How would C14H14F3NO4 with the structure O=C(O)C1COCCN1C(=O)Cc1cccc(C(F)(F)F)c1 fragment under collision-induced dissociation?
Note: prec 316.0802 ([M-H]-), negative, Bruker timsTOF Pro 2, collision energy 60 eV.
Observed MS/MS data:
mass: [97.0082,117.0140,130.0517,145.0098,159.0428,165.0169,185.0211,185.0296]
int: [27,23,50,54,78,92,100,17]
CCS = 170.7
